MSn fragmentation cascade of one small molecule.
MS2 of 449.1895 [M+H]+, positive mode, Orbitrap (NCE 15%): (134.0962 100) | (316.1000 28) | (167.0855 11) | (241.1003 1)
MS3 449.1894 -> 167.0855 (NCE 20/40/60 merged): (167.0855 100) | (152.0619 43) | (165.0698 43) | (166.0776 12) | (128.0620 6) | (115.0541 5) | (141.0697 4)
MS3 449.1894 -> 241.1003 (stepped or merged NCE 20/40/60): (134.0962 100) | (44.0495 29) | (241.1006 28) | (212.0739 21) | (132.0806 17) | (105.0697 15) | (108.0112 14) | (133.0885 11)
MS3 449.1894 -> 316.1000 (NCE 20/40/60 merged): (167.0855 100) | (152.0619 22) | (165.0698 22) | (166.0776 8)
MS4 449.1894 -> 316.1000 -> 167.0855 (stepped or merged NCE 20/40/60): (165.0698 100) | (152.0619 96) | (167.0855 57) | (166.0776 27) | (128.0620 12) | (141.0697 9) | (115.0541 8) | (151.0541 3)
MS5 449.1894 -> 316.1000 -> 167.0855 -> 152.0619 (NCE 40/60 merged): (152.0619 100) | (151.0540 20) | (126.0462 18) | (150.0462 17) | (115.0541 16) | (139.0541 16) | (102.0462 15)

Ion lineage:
C26H29N2O3S+ -(C13H18N2O3S)-> C13H11+
C26H29N2O3S+ -(C15H12O)-> C11H17N2O2S+
C26H29N2O3S+ -(C9H11N)-> C17H18NO3S+ -(C4H7NO3S)-> C13H11+ -(CH3)-> C12H8+
Determine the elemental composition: C26H28N2O3S
Proposed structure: O=C(CC(c1ccccc1)c1ccccc1)NCCS(=O)(=O)N1CCc2ccccc2C1
